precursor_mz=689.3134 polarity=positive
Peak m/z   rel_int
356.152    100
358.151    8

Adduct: [2M+Na]+
Neutral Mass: 333.1623
Formula: C16H23N5OS
Instrument: Bruker timsTOF Pro 2
Collision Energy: 20 eV
Ccs: 265.6
